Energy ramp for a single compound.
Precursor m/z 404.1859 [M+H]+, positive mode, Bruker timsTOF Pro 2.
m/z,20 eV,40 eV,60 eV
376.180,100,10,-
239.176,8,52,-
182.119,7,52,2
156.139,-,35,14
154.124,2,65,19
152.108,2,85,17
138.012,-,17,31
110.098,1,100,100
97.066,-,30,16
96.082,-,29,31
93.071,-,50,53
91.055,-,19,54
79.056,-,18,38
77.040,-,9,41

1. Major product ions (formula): 182.119 C10H16NO2+; 156.139 C9H18NO+; 154.124 C9H16NO+; 152.108 C9H14NO+; 110.098 C7H12N+; 97.066 C6H9O+; 96.082 C6H10N+; 93.071 C7H9+
2. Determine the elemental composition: C20H26ClN5O2
3. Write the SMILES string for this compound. CCC(C(=O)N1CCCC2(CCOCC2)C1)n1nnc(-c2ccc(Cl)cc2)n1
